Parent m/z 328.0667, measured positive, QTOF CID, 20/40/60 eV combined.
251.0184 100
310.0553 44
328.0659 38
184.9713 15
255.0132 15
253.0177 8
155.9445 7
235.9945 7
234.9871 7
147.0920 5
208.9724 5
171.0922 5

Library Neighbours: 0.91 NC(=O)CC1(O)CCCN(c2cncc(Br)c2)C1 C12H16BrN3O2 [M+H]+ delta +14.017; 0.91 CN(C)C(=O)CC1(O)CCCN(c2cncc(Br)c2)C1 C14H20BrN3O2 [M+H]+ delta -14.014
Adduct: [M+H]+
Formula: C13H18BrN3O2
Precursor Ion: C13H19BrN3O2+
Fragments: 310.0553 C13H17BrN3O+; 255.0132 C10H12BrN2O+; 251.0184 C11H12BrN2+; 184.9713 C6H6BrN2+; 155.9445 C5H3BrN+
Smiles: CNC(=O)CC1(O)CCCN(c2cncc(Br)c2)C1
